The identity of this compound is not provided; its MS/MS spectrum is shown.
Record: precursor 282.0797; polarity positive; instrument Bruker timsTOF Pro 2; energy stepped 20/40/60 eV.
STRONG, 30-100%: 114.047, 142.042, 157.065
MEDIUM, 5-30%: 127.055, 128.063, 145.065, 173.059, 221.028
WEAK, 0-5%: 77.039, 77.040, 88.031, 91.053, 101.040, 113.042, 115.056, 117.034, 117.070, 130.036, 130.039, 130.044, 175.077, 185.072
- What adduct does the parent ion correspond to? [M+H]+
- Mass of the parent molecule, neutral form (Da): 281.0722
- Which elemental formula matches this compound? C13H15NO4S
- Propose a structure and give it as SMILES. COc1ccc2cc(S(=O)(=O)NCCO)ccc2c1
